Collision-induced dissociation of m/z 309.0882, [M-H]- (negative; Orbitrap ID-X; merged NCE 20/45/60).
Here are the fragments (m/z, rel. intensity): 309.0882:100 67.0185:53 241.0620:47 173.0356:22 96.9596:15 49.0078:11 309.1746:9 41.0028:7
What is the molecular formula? C17H14N2O4. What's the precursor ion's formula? C17H13N2O4-. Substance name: N-[5-(2-furoylamino)-2-methylphenyl]-2-furamide. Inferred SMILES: o1cccc1C(=O)Nc1ccc(C)c(NC(=O)c2ccco2)c1.
